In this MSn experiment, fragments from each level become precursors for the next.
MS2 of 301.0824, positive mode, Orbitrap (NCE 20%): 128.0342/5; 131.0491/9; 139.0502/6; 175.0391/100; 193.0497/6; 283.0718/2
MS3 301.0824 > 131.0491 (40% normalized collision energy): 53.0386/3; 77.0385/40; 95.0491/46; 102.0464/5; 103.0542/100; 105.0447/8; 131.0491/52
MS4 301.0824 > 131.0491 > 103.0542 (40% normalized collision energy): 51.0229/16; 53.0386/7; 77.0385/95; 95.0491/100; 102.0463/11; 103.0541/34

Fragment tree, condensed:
C15H13N2O5+ -(C6H6N2O4)-> C9H7O+ -(CO)-> C8H7+
Adduct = [M+H]+
Formula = C15H12N2O5
Smiles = Cc1ocnc1C(=O)NCc1c(C(=O)O)oc2ccccc12
